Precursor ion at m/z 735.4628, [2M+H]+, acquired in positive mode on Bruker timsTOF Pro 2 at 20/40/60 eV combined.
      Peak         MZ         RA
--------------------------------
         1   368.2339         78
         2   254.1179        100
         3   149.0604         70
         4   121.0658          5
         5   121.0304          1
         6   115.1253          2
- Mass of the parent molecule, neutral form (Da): 367.2260
- Provide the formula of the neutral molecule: C22H29N3O2
- The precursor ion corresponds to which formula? C44H59N6O4+
- Proposed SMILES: CCOc1ccccc1C(=O)Nc1ccc(CN2CCN(CC)CC2)cc1
- Known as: 2-ethoxy-N-{4-[(4-ethylpiperazin-1-yl)methyl]phenyl}benzamide
